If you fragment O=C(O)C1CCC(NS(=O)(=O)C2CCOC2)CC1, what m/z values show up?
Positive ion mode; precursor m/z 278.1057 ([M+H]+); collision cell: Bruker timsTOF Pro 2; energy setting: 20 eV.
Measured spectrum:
       m/z (Th)  norm. int. (%)
        79.0557               7
        81.0709              40
       109.0653              36
       126.0920              39
       127.0761              44
       152.0384              34
       172.0432              11
       260.0958             100
Collision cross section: 154.4
